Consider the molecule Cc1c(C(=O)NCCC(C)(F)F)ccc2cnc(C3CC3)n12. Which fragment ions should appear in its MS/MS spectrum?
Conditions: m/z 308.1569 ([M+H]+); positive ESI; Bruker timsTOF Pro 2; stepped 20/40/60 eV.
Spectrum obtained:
high at m/z 308.157 [C16H20F2N3O+].
mid at m/z 156.069 [C10H8N2+] 199.087 [C12H11N2O+] 171.092 [C11H11N2+] 106.066.
low at m/z 77.039 144.080 172.090 104.050 79.055 133.077 170.084 [C11H10N2+] 143.065 288.151 [C16H19FN3O+] 155.062 161.071 [C9H9N2O+] 213.120 142.055 169.076 [C11H9N2+] 173.104.
Ion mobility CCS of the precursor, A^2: 174.4
